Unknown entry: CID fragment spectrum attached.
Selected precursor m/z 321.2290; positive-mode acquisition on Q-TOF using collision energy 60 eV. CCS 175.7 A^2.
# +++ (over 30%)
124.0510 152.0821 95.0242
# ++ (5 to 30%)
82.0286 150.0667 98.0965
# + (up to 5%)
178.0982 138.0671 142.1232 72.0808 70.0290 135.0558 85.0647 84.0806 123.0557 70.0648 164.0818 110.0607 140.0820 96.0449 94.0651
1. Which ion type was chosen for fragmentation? [M+H]+
2. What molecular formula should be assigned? C17H28N4O2
3. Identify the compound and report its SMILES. c1(OC(C)C)ccnc(N2CCCN(CC3CCCO3)CC2)n1
